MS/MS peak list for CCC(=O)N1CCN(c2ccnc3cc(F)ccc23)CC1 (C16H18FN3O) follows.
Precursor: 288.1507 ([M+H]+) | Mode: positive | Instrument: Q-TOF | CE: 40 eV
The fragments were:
70.0651 / 13
126.0917 / 68
147.0479 / 3
148.0560 / 8
161.0641 / 38
163.0669 / 11
169.0764 / 3
174.0590 / 4
175.0668 / 25
187.0669 / 2
188.0737 / 2
189.0828 / 100
232.1250 / 32
288.1523 / 7
